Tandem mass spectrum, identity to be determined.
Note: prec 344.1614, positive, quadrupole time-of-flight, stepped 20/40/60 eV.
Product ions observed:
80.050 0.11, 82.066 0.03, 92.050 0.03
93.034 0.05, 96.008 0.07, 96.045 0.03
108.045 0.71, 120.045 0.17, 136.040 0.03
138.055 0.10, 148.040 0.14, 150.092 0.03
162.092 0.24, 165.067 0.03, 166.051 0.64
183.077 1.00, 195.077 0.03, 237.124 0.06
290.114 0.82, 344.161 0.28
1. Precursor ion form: [M+H]+
2. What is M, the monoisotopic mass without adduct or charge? 343.1532
3. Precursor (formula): C18H22N3O4+
4. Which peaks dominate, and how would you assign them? 290.114 C14H16N3O4+; 183.077 C8H11N2O3+; 108.045 C6H6NO+
5. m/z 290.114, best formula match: C14H16N3O4+
6. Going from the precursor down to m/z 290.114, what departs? C4H6
7. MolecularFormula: C18H21N3O4
8. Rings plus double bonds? 10
9. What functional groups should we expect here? amide; pyridine
10. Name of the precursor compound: N-{[6-(cyclopropylmethoxy)pyridin-3-yl]methyl}-5-(oxolan-2-yl)-1,3-oxazole-4-carboxamide
11. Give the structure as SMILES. O=C(NCc1ccc(OCC2CC2)nc1)c1ncoc1C1CCCO1
